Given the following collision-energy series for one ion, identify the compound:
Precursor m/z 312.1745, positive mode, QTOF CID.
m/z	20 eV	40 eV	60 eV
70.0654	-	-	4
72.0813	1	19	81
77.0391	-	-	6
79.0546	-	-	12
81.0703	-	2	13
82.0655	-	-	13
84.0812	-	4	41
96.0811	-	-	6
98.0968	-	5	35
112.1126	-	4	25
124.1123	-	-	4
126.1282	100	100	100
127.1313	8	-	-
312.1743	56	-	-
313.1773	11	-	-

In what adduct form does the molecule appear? [M+H]+
Which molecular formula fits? C15H25N3O2S
Structure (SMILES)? CCN1CCCCC1CNc1ccccc1S(=O)(=O)NC
Which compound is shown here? 2-{[(1-ethylpiperidin-2-yl)methyl]amino}-N-methylbenzene-1-sulfonamide
